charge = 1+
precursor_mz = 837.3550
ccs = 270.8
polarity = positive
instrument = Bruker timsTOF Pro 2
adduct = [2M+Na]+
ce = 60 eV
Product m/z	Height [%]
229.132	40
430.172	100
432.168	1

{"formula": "C21H24F3N3O2", "smiles": "c1cc(CNC(=O)N(C)CC(=O)Nc2c(C)cc(C)cc2C)cc(C(F)(F)F)c1"}
